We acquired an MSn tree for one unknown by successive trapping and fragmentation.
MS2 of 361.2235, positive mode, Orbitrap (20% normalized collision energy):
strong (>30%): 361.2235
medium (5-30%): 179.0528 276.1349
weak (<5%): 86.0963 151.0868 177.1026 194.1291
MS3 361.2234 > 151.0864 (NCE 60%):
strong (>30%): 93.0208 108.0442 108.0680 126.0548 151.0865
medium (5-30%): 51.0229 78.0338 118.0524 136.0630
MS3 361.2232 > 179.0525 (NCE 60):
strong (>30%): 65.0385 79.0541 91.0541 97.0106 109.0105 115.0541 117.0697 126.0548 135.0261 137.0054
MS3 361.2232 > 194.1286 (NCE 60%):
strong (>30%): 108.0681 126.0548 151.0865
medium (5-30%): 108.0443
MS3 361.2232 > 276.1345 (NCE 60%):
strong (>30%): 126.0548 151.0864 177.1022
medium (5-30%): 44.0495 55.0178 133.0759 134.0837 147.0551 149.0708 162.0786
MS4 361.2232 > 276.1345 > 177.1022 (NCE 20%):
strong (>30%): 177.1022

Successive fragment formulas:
C19H29N4O3+ -(C11H18N2O2)-> C8H11N2O+
C19H29N4O3+ -(C9H13NO2)-> C10H16N3O+
C19H29N4O3+ -(C5H11N)-> C14H18N3O3+ -(C4H5NO2)-> C10H13N2O+
ADDUCT	[M+H]+
FORMULA	C19H28N4O3
SMILES	COc1ccnc(N2CCN(C(=O)C3CC(=O)N(CC(C)C)C3)CC2)c1
